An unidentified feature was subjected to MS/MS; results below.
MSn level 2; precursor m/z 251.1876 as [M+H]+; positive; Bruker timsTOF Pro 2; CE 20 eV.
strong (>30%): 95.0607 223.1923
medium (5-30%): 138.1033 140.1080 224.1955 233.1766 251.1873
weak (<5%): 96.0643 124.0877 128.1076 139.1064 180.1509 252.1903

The [M+H]+ assignment implies a neutral mass of 251.1876 - 1.0073 = 250.1803 Da.
The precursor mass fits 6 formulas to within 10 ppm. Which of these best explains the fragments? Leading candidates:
C10H23FN4O2 -0.7 ppm, 46%
C11H27N2O2P -2.8 ppm, 55%
C12H27ClN2O -3.5 ppm, 3%
C13H22N4O +3.8 ppm, 93%
C12H26O5 +9.2 ppm, 3%
The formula C13H22N4O best accounts for the observed fragments, at +3.8 ppm and RDBE 5.
Main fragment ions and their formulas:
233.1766 C13H21N4+, loss of water (H2O)
223.1923 C12H23N4+, loss of carbon monoxide (CO)
140.1080 C8H14NO+, loss of C5H9N3
138.1033 C7H12N3+, loss of C6H11NO
95.0607 C5H7N2+, loss of C8H16N2O
So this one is 3-methyl-4-[(1-methyl-1H-pyrazol-3-yl)methyl]-3-propylpiperazin-2-one, C13H22N4O, with SMILES n1c(CN2CCNC(=O)C2(C)CCC)ccn1C.
